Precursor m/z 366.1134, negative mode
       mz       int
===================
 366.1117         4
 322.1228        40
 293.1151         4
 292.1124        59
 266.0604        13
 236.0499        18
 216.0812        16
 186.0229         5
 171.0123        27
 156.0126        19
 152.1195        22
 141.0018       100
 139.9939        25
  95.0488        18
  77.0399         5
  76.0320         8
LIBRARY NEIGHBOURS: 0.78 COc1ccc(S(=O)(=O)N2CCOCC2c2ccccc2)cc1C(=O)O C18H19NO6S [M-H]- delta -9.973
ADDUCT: [M-H]-
CANDIDATE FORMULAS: C16H21N3O5S (+1.3 ppm), C13H20ClF2N5O3 (-4.4 ppm), C10H23F2N3O7S (-4.9 ppm), C12H25Cl2F2N3O3 (-9.3 ppm); 101 CHNOPSFCl formulas within 10 ppm
FORMULA: C16H21N3O5S
PRECURSOR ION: C16H20N3O5S-
FRAGMENTS: 322.1228 C15H20N3O3S-, 292.1124 C14H18N3O2S-, 171.0123 C7H7O3S-, 141.0018 C6H5O2S-, 139.9939 C4H2N3OS-
GROUPS: carboxylic acid; methoxy; sulfonamide; benzene ring; pyrazole
SMILES: CCC(C)n1nc(NS(=O)(=O)c2ccc(OC)c(C(=O)O)c2)cc1C
INSTRUMENT: Bruker timsTOF Pro 2
COLLISION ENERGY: 20/40/60 eV combined
CCS: 177.3
